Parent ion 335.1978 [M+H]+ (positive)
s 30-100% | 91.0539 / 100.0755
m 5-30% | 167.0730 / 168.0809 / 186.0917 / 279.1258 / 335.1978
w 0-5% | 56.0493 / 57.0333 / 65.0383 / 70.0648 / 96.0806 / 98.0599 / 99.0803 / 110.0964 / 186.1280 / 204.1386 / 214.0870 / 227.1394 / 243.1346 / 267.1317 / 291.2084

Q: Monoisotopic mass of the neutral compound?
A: 334.1893
Q: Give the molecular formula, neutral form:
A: C18H26N2O4
Q: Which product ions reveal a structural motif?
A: 100.0755 = methylene-morpholinium, 91.0539 = benzyl/tropylium
Q: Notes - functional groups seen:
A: alcohol; tertiary amine; carbamate; benzene ring; piperidine; morpholine
Q: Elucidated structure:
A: O=C(OCc1ccccc1)N1CCCC(O)(CN2CCOCC2)C1
Q: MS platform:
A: Orbitrap ID-X
Q: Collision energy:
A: merged NCE 20/30/60
